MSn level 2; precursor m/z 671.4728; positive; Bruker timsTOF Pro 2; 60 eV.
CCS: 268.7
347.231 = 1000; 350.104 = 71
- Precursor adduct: [2M+Na]+
- MolecularFormula: C18H32N2O3
- Key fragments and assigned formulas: 347.231 C18H32N2NaO3+
